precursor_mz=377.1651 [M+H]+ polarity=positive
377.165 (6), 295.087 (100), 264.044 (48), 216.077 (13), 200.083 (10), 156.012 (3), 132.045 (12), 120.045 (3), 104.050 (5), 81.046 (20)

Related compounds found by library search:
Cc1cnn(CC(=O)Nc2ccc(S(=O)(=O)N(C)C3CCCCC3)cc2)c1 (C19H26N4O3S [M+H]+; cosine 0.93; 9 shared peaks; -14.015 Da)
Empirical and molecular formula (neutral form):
C18H24N4O3S
Top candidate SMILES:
CN(C1CCCCC1)S(=O)(=O)c1ccc(NC(=O)Cn2cccn2)cc1
Which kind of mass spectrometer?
Bruker timsTOF Pro 2
CE:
stepped 20/40/60 eV
CCS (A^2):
201.7
